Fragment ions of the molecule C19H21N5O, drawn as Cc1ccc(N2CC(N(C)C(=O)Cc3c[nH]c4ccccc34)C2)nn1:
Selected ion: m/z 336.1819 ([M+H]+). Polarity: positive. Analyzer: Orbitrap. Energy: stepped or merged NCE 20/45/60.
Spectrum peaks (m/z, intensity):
strong (>30%): 336.182 148.087
medium (5-30%): 130.065 222.102 179.129 44.049 249.113 121.076 88.075
weak (<5%): 122.071 93.044 80.049
